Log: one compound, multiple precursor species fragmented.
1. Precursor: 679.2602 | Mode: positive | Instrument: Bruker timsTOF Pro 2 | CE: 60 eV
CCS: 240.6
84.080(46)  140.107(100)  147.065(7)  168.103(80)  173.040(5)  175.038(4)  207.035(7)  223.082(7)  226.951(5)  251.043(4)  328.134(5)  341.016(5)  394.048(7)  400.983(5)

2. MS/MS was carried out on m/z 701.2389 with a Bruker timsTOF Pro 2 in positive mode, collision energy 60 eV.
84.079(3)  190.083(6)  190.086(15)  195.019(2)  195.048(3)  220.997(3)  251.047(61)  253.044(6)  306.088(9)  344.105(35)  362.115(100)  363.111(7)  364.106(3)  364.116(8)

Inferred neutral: 339.1265 from 679.2602 as [2M+H]+, 339.1248 from 701.2389 as [2M+Na]+
{"formula": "C15H21N3O4S", "fragments": "from the [2M+H]+ precursor, 168.103 C9H14NO2+; 140.107 C8H14NO+; 84.080 C5H10N+", "smiles": "CCC(=O)N1CCCCC1C(=O)Nc1nc(CC(=O)OC)cs1"}
